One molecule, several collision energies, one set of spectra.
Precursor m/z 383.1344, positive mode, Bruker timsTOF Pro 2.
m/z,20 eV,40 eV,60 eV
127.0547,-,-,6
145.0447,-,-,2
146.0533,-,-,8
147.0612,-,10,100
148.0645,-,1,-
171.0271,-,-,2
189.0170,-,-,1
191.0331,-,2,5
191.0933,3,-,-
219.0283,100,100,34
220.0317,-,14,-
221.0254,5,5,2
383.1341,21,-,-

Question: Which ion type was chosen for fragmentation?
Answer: [M+H]+
Question: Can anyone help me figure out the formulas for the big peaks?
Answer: 219.0283 C12H8FOS+
Question: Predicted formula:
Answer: C20H19FN4OS
Question: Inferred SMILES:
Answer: Cc1cc(C(=O)N2CCN(c3ncccn3)CC2)sc1-c1ccc(F)cc1
